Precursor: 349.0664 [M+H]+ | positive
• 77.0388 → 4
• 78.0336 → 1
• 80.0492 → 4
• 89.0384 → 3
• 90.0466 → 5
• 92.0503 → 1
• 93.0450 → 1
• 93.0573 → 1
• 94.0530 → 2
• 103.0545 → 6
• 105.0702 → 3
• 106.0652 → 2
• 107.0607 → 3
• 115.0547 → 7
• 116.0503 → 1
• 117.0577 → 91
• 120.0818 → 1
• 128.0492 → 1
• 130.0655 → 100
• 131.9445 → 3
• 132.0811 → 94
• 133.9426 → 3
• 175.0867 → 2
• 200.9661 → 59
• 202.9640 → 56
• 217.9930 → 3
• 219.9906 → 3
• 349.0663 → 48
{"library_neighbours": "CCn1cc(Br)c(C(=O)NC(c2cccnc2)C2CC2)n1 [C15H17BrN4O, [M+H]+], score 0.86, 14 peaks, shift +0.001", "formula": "C15H17BrN4O", "precursor_ion": "C15H18BrN4O+", "fragments": "200.9661 C6H6BrN2O+; 132.0811 C9H10N+; 130.0655 C9H8N+; 117.0577 C8H7N+; 115.0547 C9H7+; 103.0545 C8H7+; 90.0466 C7H6+; 80.0492 C5H6N+", "smiles": "Cc1c(Br)c(C(=O)NC(c2cccnc2)C2CC2)nn1C", "instrument": "Bruker timsTOF Pro 2", "collision_energy": "stepped 20/40/60 eV", "ccs": "180.4"}
